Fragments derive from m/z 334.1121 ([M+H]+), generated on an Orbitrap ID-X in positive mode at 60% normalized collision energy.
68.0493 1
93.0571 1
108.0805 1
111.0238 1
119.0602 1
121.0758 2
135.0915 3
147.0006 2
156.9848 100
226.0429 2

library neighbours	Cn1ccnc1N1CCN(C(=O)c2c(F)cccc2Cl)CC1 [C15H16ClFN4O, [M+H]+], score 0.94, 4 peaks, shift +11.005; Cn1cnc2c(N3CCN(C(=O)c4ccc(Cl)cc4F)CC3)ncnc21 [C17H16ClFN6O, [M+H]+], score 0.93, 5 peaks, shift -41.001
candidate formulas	C11H25Cl2N3O2S (+1.1 ppm), C17H17ClFN3O (+1.2 ppm), C15H21F2NOS2 (+4.7 ppm); 32 CHNOPSFCl formulas within 5 ppm
formula	C17H17ClFN3O
smiles	Cc1ccncc1N1CCN(C(=O)c2cc(Cl)ccc2F)CC1
